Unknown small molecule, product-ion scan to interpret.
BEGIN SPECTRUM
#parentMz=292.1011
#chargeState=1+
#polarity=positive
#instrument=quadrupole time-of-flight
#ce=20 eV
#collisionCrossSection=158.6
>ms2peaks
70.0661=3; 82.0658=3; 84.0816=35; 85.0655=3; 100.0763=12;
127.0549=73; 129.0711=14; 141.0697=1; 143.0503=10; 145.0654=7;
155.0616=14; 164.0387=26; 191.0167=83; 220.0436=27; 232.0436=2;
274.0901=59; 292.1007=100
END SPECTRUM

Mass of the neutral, [M+H]+ basis: 292.1011 - 1.0073 = 291.0938 Da
Taking C15H17NO3S from the 32 candidates at 10 ppm (+3.1 ppm error, RDBE 8).
Can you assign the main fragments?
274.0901 C15H16NO2S+, loss of water (H2O)
220.0436 C11H10NO2S+, loss of C4H8O
191.0167 C10H7O2S+, loss of C5H11NO
164.0387 C5H10NO3S+, loss of C10H8
129.0711 C10H9+, loss of C5H9NO3S
127.0549 C10H7+, loss of C5H11NO3S
84.0816 C5H10N+, loss of C10H8O3S
Bond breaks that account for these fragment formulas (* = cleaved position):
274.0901 *CC1CCCN1S(=O)(=O)c1cccc2ccccc12
220.0436 *CN(*)S(=O)(=O)c1cccc2ccccc12
191.0167 *S(=O)(=O)c1cccc2ccccc12
164.0387 *S(=O)(=O)N1CCCC1CO
Compound: O=S(=O)(c1cccc2ccccc12)N1CCCC1CO; Formula: C15H17NO3S
